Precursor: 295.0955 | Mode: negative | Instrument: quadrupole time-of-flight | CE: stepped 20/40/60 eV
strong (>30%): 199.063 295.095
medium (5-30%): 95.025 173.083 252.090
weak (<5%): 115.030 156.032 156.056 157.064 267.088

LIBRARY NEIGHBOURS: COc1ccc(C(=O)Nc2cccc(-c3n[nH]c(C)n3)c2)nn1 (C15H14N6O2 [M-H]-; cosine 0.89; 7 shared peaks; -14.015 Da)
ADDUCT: [M-H]-
NEUTRAL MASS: 296.1022
CANDIDATE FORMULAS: C16H15F3O2 (+1.2 ppm), C11H18F6S (-1.9 ppm), C14H12N6O2 (+2.0 ppm), C9H13ClN10 (+4.9 ppm), C14H14F6 (+9.5 ppm); 43 CHNOPSFCl formulas within 10 ppm
FORMULA: C14H12N6O2
NAME: N-[3-(5-methyl-1H-1,2,4-triazol-3-yl)phenyl]-6-oxo-1,6-dihydropyridazine-3-carboxamide
SMILES: Cc1nc(-c2cccc(NC(=O)c3ccc(=O)[nH]n3)c2)n[nH]1
